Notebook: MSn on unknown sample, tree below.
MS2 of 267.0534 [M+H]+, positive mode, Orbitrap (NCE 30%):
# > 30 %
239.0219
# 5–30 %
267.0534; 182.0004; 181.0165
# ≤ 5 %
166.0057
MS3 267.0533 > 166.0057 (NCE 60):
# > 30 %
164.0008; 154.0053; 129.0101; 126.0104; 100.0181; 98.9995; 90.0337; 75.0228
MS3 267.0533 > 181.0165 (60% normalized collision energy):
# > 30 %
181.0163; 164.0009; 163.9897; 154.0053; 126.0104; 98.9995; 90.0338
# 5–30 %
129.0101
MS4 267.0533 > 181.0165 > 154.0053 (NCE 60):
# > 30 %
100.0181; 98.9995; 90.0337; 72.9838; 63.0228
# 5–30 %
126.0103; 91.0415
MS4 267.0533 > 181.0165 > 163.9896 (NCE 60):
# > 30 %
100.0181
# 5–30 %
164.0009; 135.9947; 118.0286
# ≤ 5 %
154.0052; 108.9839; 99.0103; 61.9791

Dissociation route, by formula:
C12H12ClN2O3+ -(C4H6O2)-> C8H6ClN2O+ -(CHN)-> C7H5ClNO+
C12H12ClN2O3+ -(C4H6O2)-> C8H6ClN2O+ -(H3N)-> C8H3ClNO+
{"formula": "C12H11ClN2O3", "smiles": "CCOC(=O)Cn1cnc2cc(Cl)ccc2c1=O"}
